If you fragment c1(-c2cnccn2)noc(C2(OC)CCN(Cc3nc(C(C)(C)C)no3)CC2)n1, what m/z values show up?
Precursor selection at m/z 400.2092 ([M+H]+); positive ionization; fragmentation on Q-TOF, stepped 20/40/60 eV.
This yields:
126.092:5[C7H12NO+] 133.052:4[C6H5N4+] 173.083:2[C9H9N4+] 201.078:5[C10H9N4O+] 242.105:2[C12H12N5O+] 244.120:6[C12H14N5O+] 274.131:100[C13H16N5O2+] 400.210:4[C19H26N7O3+]
